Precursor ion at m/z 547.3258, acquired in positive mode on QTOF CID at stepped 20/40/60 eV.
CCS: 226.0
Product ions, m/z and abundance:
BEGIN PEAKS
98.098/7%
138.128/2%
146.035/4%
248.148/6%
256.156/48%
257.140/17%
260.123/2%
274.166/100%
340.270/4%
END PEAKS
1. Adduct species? [2M+H]+
2. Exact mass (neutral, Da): 273.1590
3. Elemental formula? C14H19N5O
4. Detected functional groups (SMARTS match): amide, primary amine, piperidine, imidazole, pyrimidine
5. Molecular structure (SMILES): CC1CCCN(C(=O)c2cn3cccnc3n2)C1CN
6. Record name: 1-(1-{imidazo[1,2-a]pyrimidine-2-carbonyl}-3-methylpiperidin-2-yl)methanamine
